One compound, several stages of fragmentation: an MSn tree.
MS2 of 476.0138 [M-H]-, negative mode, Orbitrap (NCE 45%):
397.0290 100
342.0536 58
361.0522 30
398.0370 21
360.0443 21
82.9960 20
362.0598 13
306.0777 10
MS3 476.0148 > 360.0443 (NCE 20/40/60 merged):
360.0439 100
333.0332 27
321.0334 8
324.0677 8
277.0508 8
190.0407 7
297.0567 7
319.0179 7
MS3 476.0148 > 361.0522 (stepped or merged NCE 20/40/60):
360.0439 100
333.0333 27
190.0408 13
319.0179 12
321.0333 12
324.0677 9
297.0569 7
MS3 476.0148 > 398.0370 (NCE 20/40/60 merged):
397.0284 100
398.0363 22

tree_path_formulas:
C20H13Cl2FN5O2S- -(CH2O2S)-> C19H11Cl2FN5-
Which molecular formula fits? C20H14Cl2FN5O2S
2D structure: Clc1ncc(-c2ccc3ncnc(Nc4ccc(F)c(Cl)c4)c3c2)cc1NS(C)(=O)=O
